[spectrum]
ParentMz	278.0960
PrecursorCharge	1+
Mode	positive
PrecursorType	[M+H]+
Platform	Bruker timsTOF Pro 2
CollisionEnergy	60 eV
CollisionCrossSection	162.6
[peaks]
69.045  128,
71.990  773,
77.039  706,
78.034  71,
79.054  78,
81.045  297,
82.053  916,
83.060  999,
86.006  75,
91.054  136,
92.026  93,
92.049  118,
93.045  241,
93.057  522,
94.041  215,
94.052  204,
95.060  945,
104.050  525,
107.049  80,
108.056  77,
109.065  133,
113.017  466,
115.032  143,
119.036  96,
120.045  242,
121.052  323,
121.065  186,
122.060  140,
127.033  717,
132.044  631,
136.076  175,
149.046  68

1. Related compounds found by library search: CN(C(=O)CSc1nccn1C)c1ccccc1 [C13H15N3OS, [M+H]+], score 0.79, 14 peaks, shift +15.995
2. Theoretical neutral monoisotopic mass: 277.0885
3. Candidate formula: C13H15N3O2S
4. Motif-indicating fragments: 77.039 = phenyl
5. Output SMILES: n1(C)ccnc1SCC(=O)Nc1ccc(OC)cc1
